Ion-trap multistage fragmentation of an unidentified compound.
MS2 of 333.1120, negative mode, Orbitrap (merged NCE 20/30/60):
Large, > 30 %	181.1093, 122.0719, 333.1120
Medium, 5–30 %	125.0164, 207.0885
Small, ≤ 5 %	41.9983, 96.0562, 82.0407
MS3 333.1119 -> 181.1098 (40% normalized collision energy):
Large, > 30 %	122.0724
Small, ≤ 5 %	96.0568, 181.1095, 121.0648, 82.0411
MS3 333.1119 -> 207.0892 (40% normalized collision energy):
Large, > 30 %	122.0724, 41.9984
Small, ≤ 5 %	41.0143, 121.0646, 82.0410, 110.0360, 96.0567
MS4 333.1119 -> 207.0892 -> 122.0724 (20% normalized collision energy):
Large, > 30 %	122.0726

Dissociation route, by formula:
C16H18ClN4O2- -(C8H5ClO)-> C8H13N4O-
C16H18ClN4O2- -(C7H7Cl)-> C9H11N4O2- -(C3H3NO2)-> C6H8N3-
1. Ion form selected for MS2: [M-H]-
2. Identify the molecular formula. C16H19ClN4O2
3. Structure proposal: Cc1nc(C2CCC(CNC(=O)Cc3ccccc3Cl)O2)n[nH]1
